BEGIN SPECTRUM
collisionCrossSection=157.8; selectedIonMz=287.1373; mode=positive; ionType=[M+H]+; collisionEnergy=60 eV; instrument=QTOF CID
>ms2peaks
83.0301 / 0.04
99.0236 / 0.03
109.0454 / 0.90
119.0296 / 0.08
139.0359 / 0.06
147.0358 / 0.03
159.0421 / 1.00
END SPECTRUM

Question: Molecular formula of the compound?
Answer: C14H17F3N2O
Question: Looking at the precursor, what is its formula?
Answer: C14H18F3N2O+
Question: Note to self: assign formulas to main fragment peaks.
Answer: 159.0421 C8H6F3+, 139.0359 C8H5F2+, 119.0296 C8H4F+
Question: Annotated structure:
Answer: NC(=O)C1CCCCN1Cc1ccccc1C(F)(F)F
